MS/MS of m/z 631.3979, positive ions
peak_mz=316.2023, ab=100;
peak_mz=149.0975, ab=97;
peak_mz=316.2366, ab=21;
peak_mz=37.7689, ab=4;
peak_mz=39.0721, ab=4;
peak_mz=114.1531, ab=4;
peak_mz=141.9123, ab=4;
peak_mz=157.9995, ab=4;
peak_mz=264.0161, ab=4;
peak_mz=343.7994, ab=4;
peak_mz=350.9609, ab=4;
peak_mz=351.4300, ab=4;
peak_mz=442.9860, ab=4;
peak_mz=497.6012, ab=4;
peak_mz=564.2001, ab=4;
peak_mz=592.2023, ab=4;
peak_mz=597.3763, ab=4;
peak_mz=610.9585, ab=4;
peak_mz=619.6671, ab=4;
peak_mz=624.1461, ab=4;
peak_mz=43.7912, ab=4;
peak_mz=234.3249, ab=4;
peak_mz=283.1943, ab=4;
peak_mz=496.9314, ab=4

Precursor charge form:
[2M+H]+
Formula:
C18H25N3O2
Precursor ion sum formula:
C36H51N6O4+
Major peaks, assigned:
316.2023 C18H26N3O2+, 149.0975 C10H13O+
RDBE:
8
Putative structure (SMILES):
COc1ccc(C(C)NCC2CCOC2c2ncc[nH]2)cc1C
Which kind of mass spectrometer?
Bruker timsTOF Pro 2
Collision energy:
stepped 20/40/60 eV
CCS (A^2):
248.4
